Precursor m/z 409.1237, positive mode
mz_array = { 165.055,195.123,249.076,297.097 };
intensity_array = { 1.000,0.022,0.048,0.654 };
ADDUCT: [M+H]+
FORMULA: C18H20N2O9
FRAGMENTS: 297.097 C14H17O7+, 249.076 C13H13O5+, 165.055 C9H9O3+
CLASS: Nucleosides, nucleotides, and analogues > Pyrimidine nucleosides
NP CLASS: Carbohydrates > Nucleosides
SMILES: COc1cc(O)cc(C)c1C(=O)OC1C(O)C(CO)OC1n1ccc(=O)[nH]c1=O
NAME: Kipukasin H
REPORTED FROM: Aspergillus versicolor
INSTRUMENT: Orbitrap ID-X
COLLISION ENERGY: NCE 15
